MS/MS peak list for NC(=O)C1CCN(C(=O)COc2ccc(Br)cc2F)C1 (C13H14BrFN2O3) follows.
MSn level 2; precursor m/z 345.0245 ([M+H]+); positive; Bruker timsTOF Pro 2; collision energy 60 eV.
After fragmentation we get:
70.067 29
82.066 23
83.074 20
86.049 17
94.022 16
96.038 100
112.077 73
124.033 66
169.937 26
172.940 67
200.946 19
202.950 21
